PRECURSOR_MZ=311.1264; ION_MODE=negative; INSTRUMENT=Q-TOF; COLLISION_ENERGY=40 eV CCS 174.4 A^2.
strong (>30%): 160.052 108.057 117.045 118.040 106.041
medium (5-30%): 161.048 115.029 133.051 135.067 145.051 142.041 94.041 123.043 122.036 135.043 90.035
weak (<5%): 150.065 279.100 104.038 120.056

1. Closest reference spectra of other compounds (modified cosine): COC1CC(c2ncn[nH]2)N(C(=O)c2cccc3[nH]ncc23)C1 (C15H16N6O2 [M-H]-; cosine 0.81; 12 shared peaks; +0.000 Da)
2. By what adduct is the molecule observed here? [M-H]-
3. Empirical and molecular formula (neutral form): C15H16N6O2
4. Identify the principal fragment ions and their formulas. 160.052 C8H6N3O-; 118.040 C6H4N3-; 117.045 C7H5N2-; 108.057 C5H6N3-; 106.041 C5H4N3-
5. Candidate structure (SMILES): c1cc2cc(C(=O)N3CC(OC)CC3c3ncn[nH]3)ncn2c1
6. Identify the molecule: 5-[(2S,4R)-4-methoxy-1-{pyrrolo[1,2-c]pyrimidine-3-carbonyl}pyrrolidin-2-yl]-1H-1,2,4-triazole
